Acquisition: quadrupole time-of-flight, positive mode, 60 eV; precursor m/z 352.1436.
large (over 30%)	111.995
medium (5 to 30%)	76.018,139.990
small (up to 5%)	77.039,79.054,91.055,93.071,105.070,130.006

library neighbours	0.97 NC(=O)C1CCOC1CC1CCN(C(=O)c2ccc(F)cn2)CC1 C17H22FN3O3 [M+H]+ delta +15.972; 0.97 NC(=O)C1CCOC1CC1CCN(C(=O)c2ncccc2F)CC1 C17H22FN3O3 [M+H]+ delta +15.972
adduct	[M+H]+
formula	C17H22ClN3O3
fragments	139.990 C6H3ClNO+; 111.995 C5H3ClN+; 91.055 C7H7+; 76.018 C5H2N+
smiles	c1(Cl)ccc(C(=O)N2CCC(CC3OCCC3C(N)=O)CC2)nc1
